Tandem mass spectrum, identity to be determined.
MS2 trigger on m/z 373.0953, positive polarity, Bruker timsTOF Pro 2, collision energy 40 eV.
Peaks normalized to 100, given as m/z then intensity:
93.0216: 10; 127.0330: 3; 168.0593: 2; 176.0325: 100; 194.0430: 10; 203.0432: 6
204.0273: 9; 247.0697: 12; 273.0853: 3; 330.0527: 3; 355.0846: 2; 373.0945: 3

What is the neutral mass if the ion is [M+H]+? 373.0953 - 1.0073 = 372.0880 Da.
Taking C15H15F3N4O2S from the 158 candidates at 10 ppm (+3.3 ppm error, RDBE 9).
Explaining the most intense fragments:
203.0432 C8H6F3N2O+, loss of C7H10N2OS
176.0325 C7H5F3NO+, loss of C8H11N3OS
Correct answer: O=C(c1cccc(OCC(F)(F)F)n1)N1CCN(c2nccs2)CC1 with formula C15H15F3N4O2S
